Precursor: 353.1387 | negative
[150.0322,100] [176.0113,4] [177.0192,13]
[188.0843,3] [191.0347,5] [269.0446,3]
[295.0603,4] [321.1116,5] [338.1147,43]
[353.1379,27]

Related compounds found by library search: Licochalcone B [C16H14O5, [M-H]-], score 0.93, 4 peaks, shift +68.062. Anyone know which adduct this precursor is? [M-H]-. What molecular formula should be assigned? C21H22O5. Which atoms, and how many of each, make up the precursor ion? C21H21O5-. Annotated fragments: 338.1147 C20H18O5-, 321.1116 C20H17O4-, 269.0446 C15H9O5-, 191.0347 C10H7O4-, 188.0843 C12H12O2-, 177.0192 C9H5O4-, 176.0113 C9H4O4-, 150.0322 C8H6O3-. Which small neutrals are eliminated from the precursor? CH3 (a methyl radical) to 338.1147, CH4O (methanol) to 321.1116. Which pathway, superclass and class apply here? Shikimates and Phenylpropanoids > Flavonoids. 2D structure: COc1c(C=CC(=O)c2ccc(O)c(CC=C(C)C)c2)ccc(O)c1O. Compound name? Licochalcone D. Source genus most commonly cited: Glycyrrhiza. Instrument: Orbitrap ID-X. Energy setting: NCE 30.
